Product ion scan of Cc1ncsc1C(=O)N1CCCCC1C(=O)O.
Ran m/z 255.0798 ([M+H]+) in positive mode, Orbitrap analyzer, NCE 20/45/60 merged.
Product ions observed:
peak              ProductMz         RelativeIntensity
=====================================================
1                 255.0797          1.00
2                 211.0901          0.04
3                 209.0745          0.03
4                 144.0117          0.10
5                 130.0863          0.02
6                 128.0709          0.17
7                 128.0167          0.02
8                 126.0010          0.38
9                 100.0218          0.29
10                98.0063           0.09
11                86.0964           0.03
12                84.0809           0.39
13                73.0108           0.09
14                70.9952           0.11
15                56.0497           0.09
16                44.9796           0.04
